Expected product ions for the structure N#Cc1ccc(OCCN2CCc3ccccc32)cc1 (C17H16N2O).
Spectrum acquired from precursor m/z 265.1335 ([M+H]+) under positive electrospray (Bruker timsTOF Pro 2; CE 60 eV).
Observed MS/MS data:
77.0391 ... 5 / 79.0548 ... 2 / 91.0546 ... 22 / 103.0547 ... 3 / 117.0582 ... 9 / 118.0655 ... 100 / 130.0657 ... 16
Collision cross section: 168.9
